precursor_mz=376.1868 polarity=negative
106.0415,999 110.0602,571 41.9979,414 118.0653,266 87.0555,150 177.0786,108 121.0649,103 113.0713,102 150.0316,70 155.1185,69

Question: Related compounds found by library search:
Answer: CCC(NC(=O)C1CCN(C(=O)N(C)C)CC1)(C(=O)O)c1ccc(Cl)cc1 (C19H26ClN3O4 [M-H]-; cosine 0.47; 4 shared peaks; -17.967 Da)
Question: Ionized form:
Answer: [M-H]-
Question: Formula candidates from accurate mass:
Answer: C14H28ClN7O3 (-0.4 ppm), C18H30F2NO3P (+2.5 ppm), C19H27N3O5 (-2.6 ppm), C14H31Cl2F2N5 (+4.3 ppm); 29 CHNOPSFCl formulas within 5 ppm
Question: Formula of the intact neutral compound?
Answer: C19H27N3O5
Question: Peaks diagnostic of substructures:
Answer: 41.9979 = cyanate
Question: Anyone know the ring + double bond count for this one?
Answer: 8
Question: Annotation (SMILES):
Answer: COc1cc(C(=O)O)ccc1CCNC(=O)C1CCN(C(=O)N(C)C)CC1
Question: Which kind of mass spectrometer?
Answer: Orbitrap ID-X
Question: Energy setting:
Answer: NCE 45%
